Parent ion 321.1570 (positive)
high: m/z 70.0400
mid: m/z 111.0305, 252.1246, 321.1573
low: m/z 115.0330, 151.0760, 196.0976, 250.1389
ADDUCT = [M+H]+
NEUTRAL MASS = 320.1485
FORMULA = C15H20N4O4
FRAGMENTS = 252.1246 C13H18NO4+, 196.0976 C10H14NO3+, 151.0760 C9H11O2+, 111.0305 C3H3N4O+, 70.0400 C2H4N3+
SMILES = CCOc1cc(C(=O)Nn2cnnc2)cc(OCC)c1OCC
INSTRUMENT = Orbitrap ID-X
COLLISION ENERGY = NCE 20
